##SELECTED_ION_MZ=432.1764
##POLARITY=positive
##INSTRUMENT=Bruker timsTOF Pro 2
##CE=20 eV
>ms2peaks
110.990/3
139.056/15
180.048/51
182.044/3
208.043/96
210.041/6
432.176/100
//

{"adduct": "[M+H]+", "formula": "C22H26FN3O3S", "groups": "amide; methoxy; tertiary amine; benzene ring; piperazine; pyrrolidine; thiophene", "smiles": "COc1ccc(CN2CCN(C(=O)C3CCCN3C(=O)c3cccs3)CC2)cc1F"}
